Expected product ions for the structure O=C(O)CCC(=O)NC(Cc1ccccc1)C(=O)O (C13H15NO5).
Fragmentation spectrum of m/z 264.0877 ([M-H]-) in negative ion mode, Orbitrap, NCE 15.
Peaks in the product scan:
MZ: 98.0239 111.0317 147.0440 164.0704 184.0754 202.0860 246.0755 264.0859
Int.: 0.173 0.033 0.110 1.000 0.175 0.458 0.783 0.044
